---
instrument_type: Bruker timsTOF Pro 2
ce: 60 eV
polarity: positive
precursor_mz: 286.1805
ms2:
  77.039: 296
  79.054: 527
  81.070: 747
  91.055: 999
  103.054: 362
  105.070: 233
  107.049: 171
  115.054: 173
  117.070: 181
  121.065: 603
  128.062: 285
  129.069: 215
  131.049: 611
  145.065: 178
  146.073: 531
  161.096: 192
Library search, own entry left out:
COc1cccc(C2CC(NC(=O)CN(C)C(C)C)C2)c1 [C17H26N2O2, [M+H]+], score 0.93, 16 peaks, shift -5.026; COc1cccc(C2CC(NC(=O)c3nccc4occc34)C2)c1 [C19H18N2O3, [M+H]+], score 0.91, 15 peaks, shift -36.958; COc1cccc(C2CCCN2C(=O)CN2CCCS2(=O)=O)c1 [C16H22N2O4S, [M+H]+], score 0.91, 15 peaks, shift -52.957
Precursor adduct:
[M+H-NH3]+
Elemental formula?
C18H26N2O2
Formula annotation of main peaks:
146.073 C10H10O+, 131.049 C9H7O+, 121.065 C8H9O+, 91.055 C7H7+, 81.070 C6H9+
Key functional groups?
amide; methoxy; primary amine; benzene ring; pyrrolidine
Any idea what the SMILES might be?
COc1ccccc1C1CCCN1C(=O)C1CCCC(N)C1
